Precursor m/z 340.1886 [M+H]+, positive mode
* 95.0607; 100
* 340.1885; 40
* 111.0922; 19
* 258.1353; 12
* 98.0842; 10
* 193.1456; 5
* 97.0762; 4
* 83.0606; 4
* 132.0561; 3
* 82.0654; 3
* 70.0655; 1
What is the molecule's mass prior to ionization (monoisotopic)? 339.1808. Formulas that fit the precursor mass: C17H21N7O (+1.7 ppm), C14H22FN7O2 (-1.7 ppm), C14H27F2N3O2S (+6.2 ppm), C13H27ClFN5O2 (-7.1 ppm), C16H28F3NOS (-9.0 ppm); 34 CHNOPSFCl formulas within 10 ppm. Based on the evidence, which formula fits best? C17H21N7O. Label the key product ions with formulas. 258.1353 C13H16N5O+, 193.1456 C10H17N4+, 132.0561 C7H6N3+, 111.0922 C6H11N2+, 98.0842 C5H10N2+, 97.0762 C5H9N2+, 95.0607 C5H7N2+, 83.0606 C4H7N2+. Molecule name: 1-[(1-methyl-1H-imidazol-2-yl)methyl]-4-{[3-(pyridin-3-yl)-1,2,4-oxadiazol-5-yl]methyl}piperazine. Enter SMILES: Cn1ccnc1CN1CCN(Cc2nc(-c3cccnc3)no2)CC1. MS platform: Bruker timsTOF Pro 2. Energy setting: stepped 20/40/60 eV. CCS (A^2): 182.9.
